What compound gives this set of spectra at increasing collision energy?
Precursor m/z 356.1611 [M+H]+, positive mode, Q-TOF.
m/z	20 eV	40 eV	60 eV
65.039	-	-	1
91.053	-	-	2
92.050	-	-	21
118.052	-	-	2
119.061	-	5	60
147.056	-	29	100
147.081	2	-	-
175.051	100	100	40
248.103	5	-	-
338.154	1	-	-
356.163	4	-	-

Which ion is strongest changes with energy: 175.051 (C9H7N2O2+) at the low end, 147.056 (C8H7N2O+) at the high end.
{"fragments": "175.051 C9H7N2O2+, 147.056 C8H7N2O+, 119.061 C7H7N2+", "formula": "C19H21N3O4", "smiles": "c1c(C)cccc1OCC(O)CNC(=O)c1ccc2c(c1)[nH]c(=O)n2C", "name": "N-[2-hydroxy-3-(3-methylphenoxy)propyl]-1-methyl-2-oxo-2,3-dihydro-1H-1,3-benzodiazole-5-carboxamide"}
